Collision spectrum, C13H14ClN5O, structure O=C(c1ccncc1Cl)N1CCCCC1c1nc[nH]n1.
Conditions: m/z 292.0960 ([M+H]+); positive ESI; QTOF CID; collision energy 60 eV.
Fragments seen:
strong (>30%): 114.011 [C5H5ClN+] 111.995 [C5H3ClN+] 84.985
medium (5-30%): 139.990 [C6H3ClNO+] 134.072 [C7H8N3+] 123.067 [C5H7N4+] 120.056 [C6H6N3+] 108.056 [C5H6N3+] 96.056 [C4H6N3+] 92.050 [C6H6N+] 78.035 [C5H4N+] 76.019 [C5H2N+]
